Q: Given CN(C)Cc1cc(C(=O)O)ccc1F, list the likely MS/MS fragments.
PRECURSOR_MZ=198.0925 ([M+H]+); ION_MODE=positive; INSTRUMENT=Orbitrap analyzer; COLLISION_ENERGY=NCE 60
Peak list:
Abundant [above 30% of base peak]: 153.035 [C8H6FO2+],125.040 [C7H6FO+],97.045 [C6H6F+],95.049 [C6H7O+]. Less abundant [5-30%]: 107.029 [C7H4F+],77.038 [C6H5+],109.045 [C7H6F+],83.029,44.049 [C2H6N+],113.040 [C6H6FO+].
